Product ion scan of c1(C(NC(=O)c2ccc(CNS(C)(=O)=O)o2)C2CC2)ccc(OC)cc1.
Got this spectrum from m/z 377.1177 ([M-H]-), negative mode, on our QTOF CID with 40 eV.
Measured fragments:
- 63.963=0.081 "O2S-"
- 64.020=0.027 "C4H2N-"
- 78.974=0.090 "HNO2S-"
- 78.987=0.343 "CH3O2S-"
- 93.997=1.000 "CH4NO2S-"
- 96.047=0.033 "C5H6NO-"
- 109.017=0.642 "C5H3NO2-"
- 118.030=0.022
- 146.028=0.078 "C5H8NO2S-"
- 186.056=0.036 "C11H8NO2-"
- 187.066=0.023
- 213.081=0.036
- 270.112=0.038 "C16H16NO3-"
